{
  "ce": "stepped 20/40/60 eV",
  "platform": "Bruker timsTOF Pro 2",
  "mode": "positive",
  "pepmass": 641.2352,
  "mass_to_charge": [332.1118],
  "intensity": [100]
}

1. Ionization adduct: [2M+Na]+
2. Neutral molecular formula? C16H15N5O2
